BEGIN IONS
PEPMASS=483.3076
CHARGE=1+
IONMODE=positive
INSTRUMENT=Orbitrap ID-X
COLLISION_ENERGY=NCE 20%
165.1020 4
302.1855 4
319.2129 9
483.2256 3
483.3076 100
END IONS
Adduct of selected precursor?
[M+H]+
What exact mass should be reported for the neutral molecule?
482.3005
Neutral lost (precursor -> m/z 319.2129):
C9H12N2O
Formula:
C26H38N6O3
How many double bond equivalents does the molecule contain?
11
Top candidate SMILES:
C12(C(=O)NC(CCCN=C(N)N)C(=O)NC(Cc3ccccc3)C(N)=O)CC3CC(CC(C3)C1)C2
